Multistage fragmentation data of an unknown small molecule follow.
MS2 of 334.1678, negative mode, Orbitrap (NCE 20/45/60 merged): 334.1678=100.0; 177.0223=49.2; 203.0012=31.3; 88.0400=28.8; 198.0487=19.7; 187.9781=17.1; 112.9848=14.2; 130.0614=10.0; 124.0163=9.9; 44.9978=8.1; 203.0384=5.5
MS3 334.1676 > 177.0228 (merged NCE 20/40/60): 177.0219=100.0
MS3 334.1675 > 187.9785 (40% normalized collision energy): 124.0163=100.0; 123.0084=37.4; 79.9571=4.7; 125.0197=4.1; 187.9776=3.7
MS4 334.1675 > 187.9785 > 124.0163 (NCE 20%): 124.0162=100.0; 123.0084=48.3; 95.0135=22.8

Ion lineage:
C18H25ClN3O- -(C9H19NO)-> C9H6ClN2-
{"adduct": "[M-H]-", "formula": "C18H26ClN3O", "class": "Aminoquinolines and derivatives", "name": "Hydroxychloroquine", "smiles": "CCN(CCO)CCCC(C)Nc1ccnc2cc(Cl)ccc12"}
